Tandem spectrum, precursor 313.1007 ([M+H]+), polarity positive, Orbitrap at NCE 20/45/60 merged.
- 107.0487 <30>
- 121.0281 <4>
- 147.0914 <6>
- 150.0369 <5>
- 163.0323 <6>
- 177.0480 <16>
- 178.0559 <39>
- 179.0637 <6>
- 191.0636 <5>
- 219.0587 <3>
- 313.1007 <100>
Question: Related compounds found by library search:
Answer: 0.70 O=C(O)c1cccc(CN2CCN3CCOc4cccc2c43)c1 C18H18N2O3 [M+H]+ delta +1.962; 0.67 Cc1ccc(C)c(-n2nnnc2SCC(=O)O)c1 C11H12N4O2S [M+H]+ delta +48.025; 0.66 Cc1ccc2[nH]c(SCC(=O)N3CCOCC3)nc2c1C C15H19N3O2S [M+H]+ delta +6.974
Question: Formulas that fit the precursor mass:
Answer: C17H16N2O2S (+0.6 ppm), C13H19ClF2O4 (-1.8 ppm), C16H18ClFO3 (+1.8 ppm), C14H20ClF3S (+2.5 ppm); 28 CHNOPSFCl formulas within 5 ppm
Question: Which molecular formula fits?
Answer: C17H16N2O2S
Question: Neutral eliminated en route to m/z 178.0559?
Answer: C8H7O2
Question: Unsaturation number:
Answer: 11
Question: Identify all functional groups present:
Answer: ketone, phenol, thioether, benzene ring, imidazole
Question: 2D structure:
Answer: Cc1cc2nc(SCC(=O)c3ccc(O)cc3)[nH]c2cc1C
